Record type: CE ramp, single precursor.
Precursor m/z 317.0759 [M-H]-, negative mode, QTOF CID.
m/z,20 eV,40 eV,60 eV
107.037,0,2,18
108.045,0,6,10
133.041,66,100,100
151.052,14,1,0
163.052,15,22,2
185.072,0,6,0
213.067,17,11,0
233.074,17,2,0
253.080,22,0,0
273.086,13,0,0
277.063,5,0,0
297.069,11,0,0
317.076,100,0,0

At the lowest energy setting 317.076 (C13H12F3N2O4-) is the base peak; at the highest, 133.041 (C7H5N2O-) is.
fragments: 297.069 C13H11F2N2O4-, 273.086 C12H12F3N2O2-, 253.080 C12H11F2N2O2-, 233.074 C12H10FN2O2-, 213.067 C12H9N2O2-, 151.052 C7H7N2O2-, 133.041 C7H5N2O-, 108.045 C6H6NO-
formula: C13H13F3N2O4
smiles: Cc1cc(=O)[nH]cc1C(=O)N1CC(C(=O)O)C(C(F)(F)F)C1
